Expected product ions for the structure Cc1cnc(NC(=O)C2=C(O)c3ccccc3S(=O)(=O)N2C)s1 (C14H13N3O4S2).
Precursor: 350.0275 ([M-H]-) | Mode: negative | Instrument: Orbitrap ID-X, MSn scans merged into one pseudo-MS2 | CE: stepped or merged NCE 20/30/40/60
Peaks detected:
> 30 %: 119.0498 / 144.0450 / 146.0604 / 192.0116 / 286.0645
5–30 %: 41.0142 / 113.0174 / 210.0220
